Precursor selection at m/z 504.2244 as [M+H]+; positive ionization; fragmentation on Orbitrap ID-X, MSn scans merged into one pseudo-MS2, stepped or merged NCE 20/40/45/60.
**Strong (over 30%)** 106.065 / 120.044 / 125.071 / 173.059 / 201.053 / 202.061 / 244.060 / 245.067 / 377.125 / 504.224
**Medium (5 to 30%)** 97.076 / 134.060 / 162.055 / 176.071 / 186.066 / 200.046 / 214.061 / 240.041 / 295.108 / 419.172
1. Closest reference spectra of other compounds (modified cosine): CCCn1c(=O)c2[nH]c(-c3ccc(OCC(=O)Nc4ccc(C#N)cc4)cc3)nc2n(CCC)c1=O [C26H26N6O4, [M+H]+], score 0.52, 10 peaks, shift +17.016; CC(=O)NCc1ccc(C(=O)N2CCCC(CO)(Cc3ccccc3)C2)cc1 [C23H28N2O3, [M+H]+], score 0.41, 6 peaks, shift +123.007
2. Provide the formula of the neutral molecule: C27H29N5O5
3. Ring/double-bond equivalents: 16
4. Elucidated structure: CCCn1c(=O)c2[nH]c(-c3ccc(OCC(=O)Nc4ccc(C(C)=O)cc4)cc3)nc2n(CCC)c1=O
